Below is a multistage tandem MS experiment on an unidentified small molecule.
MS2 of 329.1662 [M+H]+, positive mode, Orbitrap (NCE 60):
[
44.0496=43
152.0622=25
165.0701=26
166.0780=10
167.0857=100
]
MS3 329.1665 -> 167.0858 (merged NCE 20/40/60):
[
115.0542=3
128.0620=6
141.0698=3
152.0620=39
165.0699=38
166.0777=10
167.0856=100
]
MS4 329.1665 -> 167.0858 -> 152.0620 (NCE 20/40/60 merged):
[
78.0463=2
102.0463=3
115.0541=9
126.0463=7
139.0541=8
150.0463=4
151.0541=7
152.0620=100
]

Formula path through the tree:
C19H22FN2O2+ -(C6H11FN2O2)-> C13H11+ -(CH3)-> C12H8+
formula	C19H21FN2O2
smiles	CC(NC(=O)C(c1ccccc1)c1ccccc1)C(=O)NCCF
